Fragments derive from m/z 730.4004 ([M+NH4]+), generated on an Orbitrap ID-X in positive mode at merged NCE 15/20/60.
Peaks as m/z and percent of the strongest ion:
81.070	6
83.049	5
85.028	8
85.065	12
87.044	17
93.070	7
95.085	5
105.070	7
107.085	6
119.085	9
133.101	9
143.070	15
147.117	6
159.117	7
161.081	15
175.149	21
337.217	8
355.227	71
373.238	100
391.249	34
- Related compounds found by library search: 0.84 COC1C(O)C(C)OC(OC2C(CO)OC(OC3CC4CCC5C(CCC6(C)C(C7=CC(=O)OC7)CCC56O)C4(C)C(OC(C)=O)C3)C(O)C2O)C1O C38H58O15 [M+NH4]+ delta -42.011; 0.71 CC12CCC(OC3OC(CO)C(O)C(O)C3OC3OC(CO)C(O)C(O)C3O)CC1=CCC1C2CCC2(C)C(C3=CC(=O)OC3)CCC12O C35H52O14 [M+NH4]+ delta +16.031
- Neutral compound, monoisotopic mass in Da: 712.3670
- Formula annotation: C36H56O14
- PRECURSOR_FORMULA: C36H60NO14+
- Which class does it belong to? Steroids and steroid derivatives / Steroid lactones
- Natural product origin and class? Terpenoids > Steroids > Cardenolides
- Report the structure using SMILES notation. C1(C2=CC(=O)OC2)CCC2(O)C3CCC4CC(OC5OC(C)C(OC6OC(CO)C(O)C(O)C6O)C(OC)C5O)CC(O)C4(C)C3CCC12C
- Common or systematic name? Acobioside a
